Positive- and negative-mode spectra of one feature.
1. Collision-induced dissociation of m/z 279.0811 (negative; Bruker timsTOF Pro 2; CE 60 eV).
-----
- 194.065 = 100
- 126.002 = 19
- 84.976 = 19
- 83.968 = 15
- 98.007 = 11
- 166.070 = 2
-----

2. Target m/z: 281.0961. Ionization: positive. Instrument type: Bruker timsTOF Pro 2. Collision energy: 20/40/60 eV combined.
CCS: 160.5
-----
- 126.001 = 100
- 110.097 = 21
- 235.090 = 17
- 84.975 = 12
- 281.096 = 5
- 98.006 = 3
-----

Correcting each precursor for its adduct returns 280.0884 from 279.0811 as [M-H]-; 280.0888 from 281.0961 as [M+H]+.
Question: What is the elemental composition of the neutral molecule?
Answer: C13H16N2O3S
Question: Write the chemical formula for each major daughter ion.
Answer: from the [M+H]+ precursor, 235.090 C12H15N2OS+, 126.001 C5H4NOS+, 110.097 C7H12N+, 98.006 C4H4NS+
Question: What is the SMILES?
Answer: C12CCCC1C(C(=O)O)N(C(=O)c1csnc1C)C2
